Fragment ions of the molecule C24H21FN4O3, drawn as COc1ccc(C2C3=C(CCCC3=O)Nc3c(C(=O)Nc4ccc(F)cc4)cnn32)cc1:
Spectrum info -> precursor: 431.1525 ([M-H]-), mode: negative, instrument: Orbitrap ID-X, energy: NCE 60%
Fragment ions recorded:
65.014	72
135.056	86
159.056	60
184.051	40
186.067	999
202.042	41
277.086	30
278.093	117
279.101	46
294.125	89
304.072	506
323.095	896
359.095	79
360.104	29
415.121	164
431.153	38
